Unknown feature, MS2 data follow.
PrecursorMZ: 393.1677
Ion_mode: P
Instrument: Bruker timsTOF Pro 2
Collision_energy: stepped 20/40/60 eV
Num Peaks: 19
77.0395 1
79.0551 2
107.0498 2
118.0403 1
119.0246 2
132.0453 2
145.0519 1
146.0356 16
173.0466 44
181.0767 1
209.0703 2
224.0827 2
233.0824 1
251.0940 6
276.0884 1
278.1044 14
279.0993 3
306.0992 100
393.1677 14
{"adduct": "[M+H]+", "formula": "C20H20N6O3", "smiles": "Cc1ccc(NC(=O)c2ccc(-n3cncn3)nc2)cc1C(=O)N1CCOCC1"}
